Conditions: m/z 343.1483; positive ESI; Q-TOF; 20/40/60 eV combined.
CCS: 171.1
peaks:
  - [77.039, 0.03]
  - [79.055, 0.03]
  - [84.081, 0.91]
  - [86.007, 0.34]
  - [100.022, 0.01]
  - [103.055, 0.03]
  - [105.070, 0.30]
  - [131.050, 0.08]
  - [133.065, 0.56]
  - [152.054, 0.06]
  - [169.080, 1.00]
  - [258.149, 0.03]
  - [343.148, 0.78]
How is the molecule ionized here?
[M+H]+
Mass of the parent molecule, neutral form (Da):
342.1402
Which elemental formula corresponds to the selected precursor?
C19H23N2O2S+
Which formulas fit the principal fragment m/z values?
169.080 C8H13N2S+, 152.054 C8H10NS+, 133.065 C9H9O+, 131.050 C9H7O+, 105.070 C8H9+, 103.055 C8H7+, 86.007 C3H4NS+, 84.081 C5H10N+
m/z 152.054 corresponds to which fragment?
C8H10NS+
Going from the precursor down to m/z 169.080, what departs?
C11H10O2
Characteristic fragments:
84.081 = tetrahydropyridinium (piperidine type), 77.039 = phenyl
What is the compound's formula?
C19H22N2O2S
What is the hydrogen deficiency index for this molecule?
10
Groups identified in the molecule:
amide; benzene ring; piperidine; thiazole
SMILES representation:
O=C(CC1CCOc2ccccc21)N1CCCCC1c1nccs1
